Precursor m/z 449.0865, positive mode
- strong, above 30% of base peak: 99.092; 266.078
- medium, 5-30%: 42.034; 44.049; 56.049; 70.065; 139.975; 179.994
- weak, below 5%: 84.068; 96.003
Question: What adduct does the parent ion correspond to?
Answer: [M+H]+
Question: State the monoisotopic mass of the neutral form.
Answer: 448.0794
Question: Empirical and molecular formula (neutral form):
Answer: C20H21ClN4O2S2
Question: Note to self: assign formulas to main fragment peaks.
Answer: 266.078 C12H16N3S2+; 99.092 C5H11N2+; 70.065 C4H8N+
Question: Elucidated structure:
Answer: COc1ccc(Cl)cc1NC(=O)N1CCN(Cc2nc(-c3cccs3)cs2)CC1
Question: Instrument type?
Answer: Orbitrap ID-X, MSn scans merged into one pseudo-MS2
Question: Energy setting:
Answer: NCE 15/20/40/60 merged
